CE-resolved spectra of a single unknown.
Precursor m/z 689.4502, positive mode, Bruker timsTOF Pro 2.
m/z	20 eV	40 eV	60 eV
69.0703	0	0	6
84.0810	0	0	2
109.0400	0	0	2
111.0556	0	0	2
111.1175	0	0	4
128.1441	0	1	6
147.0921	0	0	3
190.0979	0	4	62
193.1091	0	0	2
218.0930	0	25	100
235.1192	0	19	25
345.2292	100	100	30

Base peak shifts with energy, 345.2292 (C19H29N4O2+) first, then 218.0930 (C11H12N3O2+) at the top of the ramp.
Adduct: [2M+H]+
Fragments: 345.2292 C19H29N4O2+, 235.1192 C11H15N4O2+, 218.0930 C11H12N3O2+, 190.0979 C10H12N3O+
Formula: C19H28N4O2
Smiles: Cc1nc(C#N)c(N2CCC(C(=O)NC3CCCC(C)CC3)CC2)o1
